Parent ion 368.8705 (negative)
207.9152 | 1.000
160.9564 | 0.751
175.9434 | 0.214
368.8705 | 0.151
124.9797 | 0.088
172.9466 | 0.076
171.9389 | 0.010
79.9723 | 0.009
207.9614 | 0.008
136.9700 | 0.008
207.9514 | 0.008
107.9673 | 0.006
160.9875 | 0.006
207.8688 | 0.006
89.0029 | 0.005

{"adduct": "[M-H]-", "formula": "C12H6Cl4O3S", "precursor_ion": "C12H5Cl4O3S-", "fragments": "207.9152 C6H2Cl2O2S-; 172.9466 C6H2ClO2S-; 160.9564 C6H3Cl2O-; 124.9797 C6H2ClO-", "rdbe": "8", "groups": "phenol, benzene ring, aryl chloride", "name": "Bithionoloxide", "smiles": "[O-][S+](c1cc(Cl)cc(Cl)c1O)c1cc(Cl)cc(Cl)c1O", "instrument": "Orbitrap ID-X", "collision_energy": "merged NCE 20/30/60"}
